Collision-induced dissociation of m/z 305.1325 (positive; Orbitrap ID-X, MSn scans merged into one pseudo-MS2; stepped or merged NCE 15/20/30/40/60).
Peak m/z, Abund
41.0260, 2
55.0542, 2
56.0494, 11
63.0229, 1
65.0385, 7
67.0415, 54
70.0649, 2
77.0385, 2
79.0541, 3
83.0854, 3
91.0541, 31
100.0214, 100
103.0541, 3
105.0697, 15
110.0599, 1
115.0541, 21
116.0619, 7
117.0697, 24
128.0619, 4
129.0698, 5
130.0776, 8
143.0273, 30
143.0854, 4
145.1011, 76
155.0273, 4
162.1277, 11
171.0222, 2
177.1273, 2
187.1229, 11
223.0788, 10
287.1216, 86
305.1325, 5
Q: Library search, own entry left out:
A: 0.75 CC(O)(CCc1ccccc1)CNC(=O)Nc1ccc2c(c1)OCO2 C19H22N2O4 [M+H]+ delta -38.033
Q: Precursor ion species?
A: [M+H]+
Q: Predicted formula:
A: C16H20N2O2S
Q: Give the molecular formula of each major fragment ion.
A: 287.1216 C16H19N2OS+, 145.1011 C11H13+, 143.0273 C5H7N2OS+, 117.0697 C9H9+, 115.0541 C9H7+, 100.0214 C4H6NS+, 91.0541 C7H7+, 67.0415 C4H5N+
Q: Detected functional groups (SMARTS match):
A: alcohol; urea; benzene ring; thiophene
Q: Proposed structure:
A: CC(O)(CCc1ccccc1)CNC(=O)Nc1cccs1
